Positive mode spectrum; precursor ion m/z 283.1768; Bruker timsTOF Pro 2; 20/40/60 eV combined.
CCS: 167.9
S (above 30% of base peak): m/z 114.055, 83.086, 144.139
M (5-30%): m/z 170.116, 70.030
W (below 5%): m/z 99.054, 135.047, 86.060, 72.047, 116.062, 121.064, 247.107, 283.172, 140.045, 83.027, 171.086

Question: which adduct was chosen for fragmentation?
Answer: [M+H]+
Question: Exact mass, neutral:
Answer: 282.1692
Question: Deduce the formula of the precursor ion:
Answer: C13H23N4O3+
Question: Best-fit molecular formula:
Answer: C13H22N4O3
Question: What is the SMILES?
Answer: Cc1noc(CNC(=O)N2CCOCC2CC(C)C)n1
Question: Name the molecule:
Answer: N-[(3-methyl-1,2,4-oxadiazol-5-yl)methyl]-3-(2-methylpropyl)morpholine-4-carboxamide
